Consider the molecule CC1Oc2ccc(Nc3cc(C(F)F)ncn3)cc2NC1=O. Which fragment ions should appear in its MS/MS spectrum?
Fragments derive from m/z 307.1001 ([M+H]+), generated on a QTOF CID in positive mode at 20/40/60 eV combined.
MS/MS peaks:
strong (>30%): 307.1013
medium (5-30%): 188.0624 216.0600 236.0653 279.1060
weak (<5%): 77.0393 78.0350 106.0294 106.0657 161.0514 162.0553 189.0514 215.0729 252.0912 263.0672
